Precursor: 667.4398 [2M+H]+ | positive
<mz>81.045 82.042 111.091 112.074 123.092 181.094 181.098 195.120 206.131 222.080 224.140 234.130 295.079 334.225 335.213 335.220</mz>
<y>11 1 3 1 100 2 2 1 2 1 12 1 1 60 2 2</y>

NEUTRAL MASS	333.2165
FORMULA	C17H27N5O2
SMILES	CC(C)n1ccnc1CN1CCCN(C(=O)C2CCC(=O)N2)CC1
INSTRUMENT	Bruker timsTOF Pro 2
COLLISION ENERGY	60 eV
CCS	238.7
